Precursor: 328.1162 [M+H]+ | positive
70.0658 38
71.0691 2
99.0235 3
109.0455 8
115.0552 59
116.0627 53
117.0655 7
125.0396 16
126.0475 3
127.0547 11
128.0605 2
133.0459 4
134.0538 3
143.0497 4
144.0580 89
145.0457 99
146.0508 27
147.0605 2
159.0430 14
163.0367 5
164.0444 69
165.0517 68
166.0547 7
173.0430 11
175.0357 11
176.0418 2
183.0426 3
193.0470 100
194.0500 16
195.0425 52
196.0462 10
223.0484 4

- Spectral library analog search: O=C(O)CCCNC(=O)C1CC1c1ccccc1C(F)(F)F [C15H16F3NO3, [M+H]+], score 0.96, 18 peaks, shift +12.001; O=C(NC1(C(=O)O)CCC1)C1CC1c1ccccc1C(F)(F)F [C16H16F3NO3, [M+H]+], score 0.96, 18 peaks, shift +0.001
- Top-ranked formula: C16H16F3NO3
- Which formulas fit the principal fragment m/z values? 195.0425 C11H6F3+; 127.0547 C10H7+; 70.0658 C4H8N+
- Do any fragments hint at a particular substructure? 70.0658 = pyrrolinium (proline/pyrrolidine immonium)
- SMILES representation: O=C(O)C1CCCN1C(=O)C1CC1c1ccccc1C(F)(F)F
- What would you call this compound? 1-{2-[2-(trifluoromethyl)phenyl]cyclopropanecarbonyl}pyrrolidine-2-carboxylic acid
- MS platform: Bruker timsTOF Pro 2
- CE: 60 eV
- CCS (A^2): 166.3
